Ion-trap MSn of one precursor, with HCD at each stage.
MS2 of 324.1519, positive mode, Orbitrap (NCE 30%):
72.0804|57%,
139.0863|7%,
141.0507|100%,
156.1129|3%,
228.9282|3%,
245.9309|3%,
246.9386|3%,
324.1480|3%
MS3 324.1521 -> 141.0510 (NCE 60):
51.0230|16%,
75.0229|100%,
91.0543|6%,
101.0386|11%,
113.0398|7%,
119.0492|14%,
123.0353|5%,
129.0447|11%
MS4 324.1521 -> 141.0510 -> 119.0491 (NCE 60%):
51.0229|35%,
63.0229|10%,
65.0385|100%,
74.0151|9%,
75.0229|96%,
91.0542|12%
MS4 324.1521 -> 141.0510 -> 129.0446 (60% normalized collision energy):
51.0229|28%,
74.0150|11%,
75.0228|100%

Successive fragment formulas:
C16H20F2N3O2+ -(C8H13N3O2)-> C8H7F2+
Q: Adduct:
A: [M+H]+
Q: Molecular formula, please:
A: C16H19F2N3O2
Q: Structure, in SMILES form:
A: Cc1noc(C(NC(=O)C(C)c2c(F)cccc2F)C(C)C)n1
